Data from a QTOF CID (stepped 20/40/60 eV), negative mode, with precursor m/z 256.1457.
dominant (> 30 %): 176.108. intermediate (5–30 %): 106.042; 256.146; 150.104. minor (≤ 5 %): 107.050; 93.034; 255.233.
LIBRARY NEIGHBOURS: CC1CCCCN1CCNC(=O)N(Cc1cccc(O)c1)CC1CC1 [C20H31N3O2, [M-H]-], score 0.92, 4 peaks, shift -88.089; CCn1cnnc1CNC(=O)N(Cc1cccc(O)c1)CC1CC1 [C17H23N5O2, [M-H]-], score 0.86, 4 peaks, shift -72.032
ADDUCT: [M-H]-
CANDIDATE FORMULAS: C15H19N3O (+0.6 ppm), C12H20FN3O2 (-3.8 ppm), C13H24NO2P (-5.8 ppm), C14H24ClNO (-6.5 ppm); 8 CHNOPSFCl formulas within 10 ppm
FORMULA: C15H19N3O
GROUPS: tertiary amine, benzene ring, imidazole
SMILES: CC1(C)CN(Cc2c[nH]cn2)Cc2ccccc2O1
